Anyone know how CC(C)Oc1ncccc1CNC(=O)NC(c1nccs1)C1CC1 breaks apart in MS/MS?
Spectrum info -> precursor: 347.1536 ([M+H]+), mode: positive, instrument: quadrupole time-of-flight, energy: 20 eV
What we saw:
> 30 %: 138.038. 5–30 %: 108.045	125.072	150.092	155.064	181.044. ≤ 5 %: 136.022	151.051	167.118	305.108.
